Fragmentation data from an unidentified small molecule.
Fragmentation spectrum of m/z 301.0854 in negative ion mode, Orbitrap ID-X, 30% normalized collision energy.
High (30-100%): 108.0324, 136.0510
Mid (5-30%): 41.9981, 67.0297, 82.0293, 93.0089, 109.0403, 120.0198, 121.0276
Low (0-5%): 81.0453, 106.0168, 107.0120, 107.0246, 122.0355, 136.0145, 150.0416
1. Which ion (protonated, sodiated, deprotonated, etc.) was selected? [M-H]-
2. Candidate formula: C13H11FN6O2
3. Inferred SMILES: n1nn(CC(=O)Nc2cccc(F)c2)c(=O)c2cnn(C)c12
